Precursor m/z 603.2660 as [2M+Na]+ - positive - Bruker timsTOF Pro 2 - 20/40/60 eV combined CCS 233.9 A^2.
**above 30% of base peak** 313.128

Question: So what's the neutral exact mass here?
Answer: 290.1379
Question: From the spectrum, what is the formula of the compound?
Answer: C14H18N4O3
Question: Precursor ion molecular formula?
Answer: C28H36N8NaO6+
Question: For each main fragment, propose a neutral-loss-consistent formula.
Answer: 313.128 C14H18N4NaO3+
